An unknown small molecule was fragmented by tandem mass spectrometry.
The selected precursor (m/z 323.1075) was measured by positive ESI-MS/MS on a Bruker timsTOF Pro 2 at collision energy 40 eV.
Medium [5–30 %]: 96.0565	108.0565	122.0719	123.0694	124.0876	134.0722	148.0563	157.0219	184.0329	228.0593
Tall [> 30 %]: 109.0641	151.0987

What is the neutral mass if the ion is [M+H]+? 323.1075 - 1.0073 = 322.1002 Da.
Exam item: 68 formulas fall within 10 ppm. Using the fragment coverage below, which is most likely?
C10H13F3N6O3 +0.3 ppm, 100%
C15H16ClFN4O +1.7 ppm, 100%
C13H12F2N6O2 +3.9 ppm, 100%
C15H16ClFN4O and C10H13F3N6O3 tie on the fragments. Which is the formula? C15H16ClFN4O (+1.7 ppm, RDBE 9).
Assign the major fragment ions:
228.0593 C11H12ClFNO+, loss of C4H5N3
184.0329 C9H8ClFN+, loss of C6H9N3O
157.0219 C8H7ClF+, loss of C7H10N4O
148.0563 C9H7FN+, loss of C6H10ClN3O
Match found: C15H16ClFN4O / Nc1ccnc(CN2CCOC(c3ccc(F)cc3Cl)C2)n1
